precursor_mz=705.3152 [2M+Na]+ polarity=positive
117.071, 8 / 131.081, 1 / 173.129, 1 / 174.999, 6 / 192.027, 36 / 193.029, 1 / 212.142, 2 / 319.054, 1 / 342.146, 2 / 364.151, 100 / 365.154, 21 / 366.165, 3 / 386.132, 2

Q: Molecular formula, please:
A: C20H23NO4
Q: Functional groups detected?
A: carboxylic acid; amide; benzene ring; furan
Q: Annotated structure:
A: C1(NC(=O)c2ccoc2CC(=O)O)c2ccccc2CCC1C(C)C
Q: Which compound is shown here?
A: 2-(3-{[2-(propan-2-yl)-1,2,3,4-tetrahydronaphthalen-1-yl]carbamoyl}furan-2-yl)acetic acid
Q: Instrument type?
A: Bruker timsTOF Pro 2
Q: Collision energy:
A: 60 eV
Q: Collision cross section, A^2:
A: 262.3
